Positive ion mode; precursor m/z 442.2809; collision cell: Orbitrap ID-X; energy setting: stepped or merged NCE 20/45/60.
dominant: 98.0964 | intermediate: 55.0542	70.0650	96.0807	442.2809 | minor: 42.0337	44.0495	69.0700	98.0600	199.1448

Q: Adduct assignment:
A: [M+H]+
Q: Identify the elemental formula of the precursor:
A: C24H36N5O3+
Q: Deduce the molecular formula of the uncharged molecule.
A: C24H35N5O3
Q: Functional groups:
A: amide; tertiary amine; benzene ring; piperidine; morpholine; pyrimidine
Q: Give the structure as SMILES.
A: CC(C)CN(C(=O)C1CN(Cc2nc3ccccc3c(=O)[nH]2)CCO1)C1CCN(C)CC1
